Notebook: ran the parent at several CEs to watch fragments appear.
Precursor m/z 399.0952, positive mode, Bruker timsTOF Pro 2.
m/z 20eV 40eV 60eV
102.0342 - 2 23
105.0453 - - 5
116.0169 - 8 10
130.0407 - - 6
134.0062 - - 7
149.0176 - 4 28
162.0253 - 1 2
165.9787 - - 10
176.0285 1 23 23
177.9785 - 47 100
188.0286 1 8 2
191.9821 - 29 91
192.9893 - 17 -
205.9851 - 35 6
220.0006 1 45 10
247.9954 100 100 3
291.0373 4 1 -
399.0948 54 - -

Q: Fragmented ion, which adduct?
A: [M+H]+
Q: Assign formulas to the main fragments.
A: 247.9954 C10H6N3OS2+, 220.0006 C9H6N3S2+, 205.9851 C8H4N3S2+, 176.0285 C8H6N3S+, 116.0169 C4H6NOS+
Q: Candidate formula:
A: C19H18N4O2S2
Q: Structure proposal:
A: Cc1cccc(OCCNC(=O)CSc2nnc3sc4ccccc4n23)c1
